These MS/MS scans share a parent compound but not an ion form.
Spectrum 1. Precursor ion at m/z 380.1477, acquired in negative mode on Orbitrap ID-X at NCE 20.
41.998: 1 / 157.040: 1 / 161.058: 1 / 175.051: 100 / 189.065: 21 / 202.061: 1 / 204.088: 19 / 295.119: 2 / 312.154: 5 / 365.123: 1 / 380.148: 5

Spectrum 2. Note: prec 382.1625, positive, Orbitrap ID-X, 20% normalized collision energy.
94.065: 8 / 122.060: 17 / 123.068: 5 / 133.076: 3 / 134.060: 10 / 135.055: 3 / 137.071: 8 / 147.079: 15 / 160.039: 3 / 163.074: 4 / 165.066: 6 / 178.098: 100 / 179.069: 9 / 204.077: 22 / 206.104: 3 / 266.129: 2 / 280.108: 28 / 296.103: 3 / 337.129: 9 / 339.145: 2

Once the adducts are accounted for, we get 381.1550 from 380.1477 as [M-H]-; 381.1552 from 382.1625 as [M+H]+.
- Determine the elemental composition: C18H19N7O3
- Main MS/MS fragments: from the [M+H]+ precursor, 280.108 C16H14N3O2+; 147.079 C8H9N3+; 137.071 C7H9N2O+; 134.060 C8H8NO+; 122.060 C7H8NO+
- Candidate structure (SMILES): COc1ccc(NC(=O)NCc2cccc(C(N)=O)c2)cc1-n1nnnc1C
